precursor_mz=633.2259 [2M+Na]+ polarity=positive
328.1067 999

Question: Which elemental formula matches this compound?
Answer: C15H16FN3O3
Question: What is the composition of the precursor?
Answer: C30H32F2N6NaO6+
Question: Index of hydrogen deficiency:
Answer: 9
Question: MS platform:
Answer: Bruker timsTOF Pro 2
Question: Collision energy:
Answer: 20/40/60 eV combined
Question: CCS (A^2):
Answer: 239.9
